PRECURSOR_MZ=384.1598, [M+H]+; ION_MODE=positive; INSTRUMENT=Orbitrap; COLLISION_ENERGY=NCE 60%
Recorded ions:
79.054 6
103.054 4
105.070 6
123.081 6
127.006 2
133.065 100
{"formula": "C20H22ClN5O", "smiles": "CCc1ccc(C(=O)N2CCCN(c3nnc4ccc(Cl)cn34)CC2)cc1", "name": "1-{6-CHLORO-[1,2,4]TRIAZOLO[4,3-A]PYRIDIN-3-YL}-4-(4-ETHYLBENZOYL)-1,4-DIAZEPANE"}
